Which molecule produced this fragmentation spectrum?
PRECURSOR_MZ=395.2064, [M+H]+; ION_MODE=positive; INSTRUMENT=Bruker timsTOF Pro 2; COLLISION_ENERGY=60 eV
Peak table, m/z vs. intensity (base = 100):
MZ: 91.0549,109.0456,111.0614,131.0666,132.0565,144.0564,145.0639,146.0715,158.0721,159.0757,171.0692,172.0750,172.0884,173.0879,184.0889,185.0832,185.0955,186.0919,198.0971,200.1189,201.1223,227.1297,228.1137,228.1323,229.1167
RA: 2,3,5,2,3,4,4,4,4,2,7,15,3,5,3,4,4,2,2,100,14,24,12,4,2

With [M+H]+ as the ion type, we get M = 395.2064 - 1.0073 = 394.1991.
A 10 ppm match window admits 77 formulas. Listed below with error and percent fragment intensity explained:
C15H23FN10O2 +0.4 ppm, 100%
C12H24F2N10O3 -2.5 ppm, 98%
C20H25F3N4O +2.7 ppm, 100%
Fragment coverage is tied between C20H25F3N4O and C15H23FN10O2; the assignment is C20H25F3N4O (+2.7 ppm, RDBE 9).
Subformula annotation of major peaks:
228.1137 C13H14N3O+, loss of C7H12F3N
146.0715 C8H8N3+, loss of C12H18F3NO
So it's Cc1cc(C(=O)NC2CCCC(C(F)(F)F)C2)c2nc3n(c2n1)CCCCC3, which fits C20H25F3N4O.
